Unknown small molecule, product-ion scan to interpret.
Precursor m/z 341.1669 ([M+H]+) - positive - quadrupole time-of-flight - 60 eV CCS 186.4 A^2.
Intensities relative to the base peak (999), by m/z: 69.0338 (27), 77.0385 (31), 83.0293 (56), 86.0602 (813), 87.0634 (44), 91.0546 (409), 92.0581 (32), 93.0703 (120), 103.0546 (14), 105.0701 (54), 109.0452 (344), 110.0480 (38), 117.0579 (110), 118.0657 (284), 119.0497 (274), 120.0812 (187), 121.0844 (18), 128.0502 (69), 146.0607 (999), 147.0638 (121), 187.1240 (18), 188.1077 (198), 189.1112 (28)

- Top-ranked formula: C20H21FN2O2
- Give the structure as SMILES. O=C(Cc1cccc(F)c1)NCCCC(=O)N1Cc2ccccc2C1
